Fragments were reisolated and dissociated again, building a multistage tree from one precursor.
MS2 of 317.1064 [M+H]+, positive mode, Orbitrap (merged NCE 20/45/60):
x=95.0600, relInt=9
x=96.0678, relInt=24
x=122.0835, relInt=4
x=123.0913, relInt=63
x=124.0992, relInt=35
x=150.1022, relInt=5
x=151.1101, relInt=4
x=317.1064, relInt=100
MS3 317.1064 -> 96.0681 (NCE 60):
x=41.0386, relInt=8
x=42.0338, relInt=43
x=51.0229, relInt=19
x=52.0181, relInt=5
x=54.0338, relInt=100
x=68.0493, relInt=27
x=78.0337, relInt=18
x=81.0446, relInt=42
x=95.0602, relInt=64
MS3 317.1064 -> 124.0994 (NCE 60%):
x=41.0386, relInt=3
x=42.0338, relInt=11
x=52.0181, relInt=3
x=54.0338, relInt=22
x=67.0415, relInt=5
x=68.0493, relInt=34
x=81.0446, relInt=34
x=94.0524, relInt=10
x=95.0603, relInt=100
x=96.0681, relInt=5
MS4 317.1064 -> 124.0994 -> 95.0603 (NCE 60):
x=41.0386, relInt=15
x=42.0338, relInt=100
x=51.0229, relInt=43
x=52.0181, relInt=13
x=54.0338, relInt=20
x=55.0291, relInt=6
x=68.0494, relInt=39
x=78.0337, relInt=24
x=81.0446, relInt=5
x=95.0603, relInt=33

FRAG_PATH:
C15H17N4O2S+ -(C10H9N2O2S)-> C5H8N2+
C15H17N4O2S+ -(C8H5N2O2S)-> C7H12N2+ -(C2H5)-> C5H7N2+
1. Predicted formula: C15H16N4O2S
2. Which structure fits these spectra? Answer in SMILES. CCn1cnc2c1CN(S(=O)(=O)c1ccc(C#N)cc1)CC2
3. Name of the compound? 4-({3-ETHYL-3H,4H,5H,6H,7H-IMIDAZO[4,5-C]PYRIDIN-5-YL}SULFONYL)BENZONITRILE
